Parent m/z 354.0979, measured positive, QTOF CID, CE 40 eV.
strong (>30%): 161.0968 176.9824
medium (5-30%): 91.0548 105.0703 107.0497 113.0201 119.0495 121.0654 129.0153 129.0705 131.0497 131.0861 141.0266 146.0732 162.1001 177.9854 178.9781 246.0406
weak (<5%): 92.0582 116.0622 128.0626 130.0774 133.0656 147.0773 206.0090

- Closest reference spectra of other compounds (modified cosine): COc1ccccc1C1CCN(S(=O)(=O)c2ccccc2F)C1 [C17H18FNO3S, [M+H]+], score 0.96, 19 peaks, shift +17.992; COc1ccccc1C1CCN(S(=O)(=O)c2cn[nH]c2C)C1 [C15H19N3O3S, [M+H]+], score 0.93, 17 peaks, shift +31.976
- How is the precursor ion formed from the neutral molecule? [M+H]+
- Which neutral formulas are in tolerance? C8H19F3N5O3PS (+2.2 ppm), C17H17F2NO3S (+2.6 ppm), C8H21ClFN5O5S (-8.4 ppm); 97 CHNOPSFCl formulas within 10 ppm
- Elemental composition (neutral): C17H17F2NO3S
- Give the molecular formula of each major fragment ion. 176.9824 C6H3F2O2S+, 146.0732 C10H10O+, 119.0495 C8H7O+, 113.0201 C6H3F2+, 107.0497 C7H7O+
- double_bond_equivalents: 9
- What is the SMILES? COc1ccccc1C1CCN(S(=O)(=O)c2c(F)cccc2F)C1
